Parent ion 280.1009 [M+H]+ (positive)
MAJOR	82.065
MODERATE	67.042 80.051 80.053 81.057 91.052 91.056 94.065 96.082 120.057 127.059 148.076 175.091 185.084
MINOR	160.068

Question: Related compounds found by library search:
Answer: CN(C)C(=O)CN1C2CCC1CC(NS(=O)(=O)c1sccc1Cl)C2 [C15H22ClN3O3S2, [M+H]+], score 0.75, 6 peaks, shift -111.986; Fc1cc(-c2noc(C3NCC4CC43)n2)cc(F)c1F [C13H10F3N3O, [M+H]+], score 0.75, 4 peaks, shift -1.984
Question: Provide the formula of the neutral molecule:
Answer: C14H17NO3S
Question: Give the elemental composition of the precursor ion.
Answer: C14H18NO3S+
Question: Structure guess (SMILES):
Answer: C#CC(C)(C)N(C)S(=O)(=O)c1ccc2c(c1)CCO2
Question: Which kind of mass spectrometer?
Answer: Bruker timsTOF Pro 2
Question: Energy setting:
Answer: 60 eV
Question: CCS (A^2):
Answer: 164.3
